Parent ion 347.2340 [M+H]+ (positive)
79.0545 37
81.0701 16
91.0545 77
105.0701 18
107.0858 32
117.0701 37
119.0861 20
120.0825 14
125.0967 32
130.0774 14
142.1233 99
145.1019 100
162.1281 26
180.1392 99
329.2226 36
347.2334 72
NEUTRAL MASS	346.2256
FORMULA	C20H30N2O3
DIAGNOSTIC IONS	91.0545 = benzyl/tropylium
GROUPS	alcohol, urea, benzene ring
SMILES	CC(O)CC(CNC(=O)NC1CCCC2OCCC12)c1ccccc1
INSTRUMENT	Bruker timsTOF Pro 2
COLLISION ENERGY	stepped 20/40/60 eV
CCS	185.8
